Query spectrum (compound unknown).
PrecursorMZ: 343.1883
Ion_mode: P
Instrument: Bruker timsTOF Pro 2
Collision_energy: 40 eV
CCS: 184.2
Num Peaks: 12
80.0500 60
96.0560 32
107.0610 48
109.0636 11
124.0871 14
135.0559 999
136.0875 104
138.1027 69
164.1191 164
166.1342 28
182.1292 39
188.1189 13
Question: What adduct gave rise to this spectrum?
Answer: [M+H]+
Question: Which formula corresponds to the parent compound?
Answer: C17H22N6O2
Question: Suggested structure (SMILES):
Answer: N(C(=O)c1ccc(NC)nc1)C1CCCN(c2ccnn2CC)C1=O
